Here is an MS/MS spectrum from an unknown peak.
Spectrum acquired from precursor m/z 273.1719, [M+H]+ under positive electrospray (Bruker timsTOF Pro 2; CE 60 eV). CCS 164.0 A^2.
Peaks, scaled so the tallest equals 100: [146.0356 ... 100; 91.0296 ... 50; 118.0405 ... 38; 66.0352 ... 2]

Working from [M+H]+: M = 273.1719 - 1.0073 = 272.1646 Da.
The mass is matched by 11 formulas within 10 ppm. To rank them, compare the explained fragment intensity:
C15H20N4O +3.4 ppm, 100%
C13H25N2O2P -2.7 ppm, 74%
C14H25ClN2O -3.4 ppm, 74%
C12H21FN4O2 -0.8 ppm, 54%
C15H20N4O was retained as the molecular formula: +3.4 ppm, RDBE 8, best fragment agreement.
Annotated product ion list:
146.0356 C7H4N3O+, loss of C8H17N
118.0405 C6H4N3+, loss of C9H17NO
Structural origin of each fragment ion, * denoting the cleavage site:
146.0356 *C(=O)c1cc2ncccn2n1
118.0405 *c1cc2ncccn2n1
The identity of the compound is CC(C)CC1CCN(C(=O)c2cc3ncccn3n2)C1, formula C15H20N4O.
